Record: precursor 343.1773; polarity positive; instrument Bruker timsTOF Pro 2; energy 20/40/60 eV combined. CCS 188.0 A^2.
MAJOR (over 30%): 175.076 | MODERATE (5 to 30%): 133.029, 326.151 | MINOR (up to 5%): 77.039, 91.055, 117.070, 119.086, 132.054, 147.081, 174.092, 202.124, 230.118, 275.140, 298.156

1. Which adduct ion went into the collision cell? [M+H]+
2. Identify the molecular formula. C18H22N4O3
3. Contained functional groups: amide; benzene ring; pyrazole
4. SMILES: CC1(C)Cc2cc(C(=O)NC(C)(Cn3cccn3)C(N)=O)ccc2O1
